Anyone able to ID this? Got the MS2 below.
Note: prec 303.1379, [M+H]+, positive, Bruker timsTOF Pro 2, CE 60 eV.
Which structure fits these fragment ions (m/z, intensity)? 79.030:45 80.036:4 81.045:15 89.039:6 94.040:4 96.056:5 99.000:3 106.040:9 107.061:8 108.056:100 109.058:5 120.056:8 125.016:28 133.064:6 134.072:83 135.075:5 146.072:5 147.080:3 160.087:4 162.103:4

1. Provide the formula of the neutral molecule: C16H19ClN4
2. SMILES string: Clc1ccccc1CNC1CCN(c2ncccn2)CC1
